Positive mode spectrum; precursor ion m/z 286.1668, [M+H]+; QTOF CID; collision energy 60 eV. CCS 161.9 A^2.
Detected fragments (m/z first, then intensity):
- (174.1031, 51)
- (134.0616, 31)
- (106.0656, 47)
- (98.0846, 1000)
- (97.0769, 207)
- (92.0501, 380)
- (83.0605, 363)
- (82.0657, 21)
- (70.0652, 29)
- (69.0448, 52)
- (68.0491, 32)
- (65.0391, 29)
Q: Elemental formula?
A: C15H19N5O
Q: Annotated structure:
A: Cc1cccnc1C(=O)N1CCN(C)C(c2ncc[nH]2)C1
